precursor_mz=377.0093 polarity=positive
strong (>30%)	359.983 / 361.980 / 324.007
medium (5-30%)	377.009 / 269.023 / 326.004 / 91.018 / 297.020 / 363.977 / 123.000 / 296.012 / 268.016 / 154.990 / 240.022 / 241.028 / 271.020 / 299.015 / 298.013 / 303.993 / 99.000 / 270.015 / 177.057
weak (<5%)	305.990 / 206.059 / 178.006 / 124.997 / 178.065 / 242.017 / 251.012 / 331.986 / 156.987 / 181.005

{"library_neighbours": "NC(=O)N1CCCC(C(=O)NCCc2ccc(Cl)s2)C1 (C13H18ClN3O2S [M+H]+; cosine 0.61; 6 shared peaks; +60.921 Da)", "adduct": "[M+H]+", "formula": "C17H10Cl2N2O4", "fragments": "359.983 C17H8Cl2NO4+; 324.007 C17H7ClNO4+; 296.012 C16H7ClNO3+; 268.016 C15H7ClNO2+; 123.000 C7H4Cl+", "neutral_losses": "H3N (ammonia) to 359.983", "name": "N-(5-carbamoyl-2-chlorophenyl)-6-chloro-4-oxo-4H-chromene-2-carboxamide", "smiles": "NC(=O)c1ccc(Cl)c(NC(=O)c2cc(=O)c3cc(Cl)ccc3o2)c1", "instrument": "Bruker timsTOF Pro 2", "collision_energy": "stepped 20/40/60 eV", "ccs": "187.6"}
